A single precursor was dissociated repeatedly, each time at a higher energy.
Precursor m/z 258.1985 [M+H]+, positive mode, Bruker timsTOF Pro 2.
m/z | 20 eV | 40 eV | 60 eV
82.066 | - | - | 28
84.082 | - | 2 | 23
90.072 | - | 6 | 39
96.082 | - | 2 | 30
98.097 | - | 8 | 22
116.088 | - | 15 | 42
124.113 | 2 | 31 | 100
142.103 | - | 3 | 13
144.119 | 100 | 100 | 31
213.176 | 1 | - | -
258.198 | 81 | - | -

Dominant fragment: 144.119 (C8H15FN+) at low energy, 124.113 (C8H14N+) at high energy.
formula	C13H24FN3O
smiles	NC(=O)C1CCCN1C1CCN(CCCF)CC1
